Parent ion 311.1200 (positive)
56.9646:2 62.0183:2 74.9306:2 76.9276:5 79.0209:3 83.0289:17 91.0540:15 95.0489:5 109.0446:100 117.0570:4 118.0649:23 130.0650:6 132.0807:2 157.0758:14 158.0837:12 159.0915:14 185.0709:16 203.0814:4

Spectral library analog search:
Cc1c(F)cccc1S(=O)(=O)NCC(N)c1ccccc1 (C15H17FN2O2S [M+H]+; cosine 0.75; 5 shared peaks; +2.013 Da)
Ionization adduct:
[M+H]+
Candidate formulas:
C9H18N4O8 (+0.8 ppm), C18H15FN2O2 (+3.1 ppm), C10H20ClFN6S (-5.0 ppm); 26 CHNOPSFCl formulas within 5 ppm
What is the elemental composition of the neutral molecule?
C18H15FN2O2
Predicted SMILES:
c1ccc(OC(=O)c2cnn(-c3ccccc3)c2C)c(C)c1F
Which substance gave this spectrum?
(3-fluoro-2-methylphenyl) 5-methyl-1-phenylpyrazole-4-carboxylate
Instrument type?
Orbitrap ID-X
CE:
NCE 60%
